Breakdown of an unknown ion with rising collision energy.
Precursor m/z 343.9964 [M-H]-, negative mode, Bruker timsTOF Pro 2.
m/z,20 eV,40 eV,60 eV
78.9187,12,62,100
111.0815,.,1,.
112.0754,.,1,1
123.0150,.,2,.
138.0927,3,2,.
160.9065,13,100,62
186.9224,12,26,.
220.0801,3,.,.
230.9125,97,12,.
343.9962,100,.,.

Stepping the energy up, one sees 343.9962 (C13H15BrNO3S-) lose its lead to 78.9187 (Br-).
- Interpreted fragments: 230.9125 C7H4BrO2S-; 186.9224 C6H4BrS-; 160.9065 C4H2BrS-; 78.9187 Br-
- What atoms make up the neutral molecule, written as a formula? C13H16BrNO3S
- Assigned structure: CCC1(C(=O)NC(Cc2sccc2Br)C(=O)O)CC1
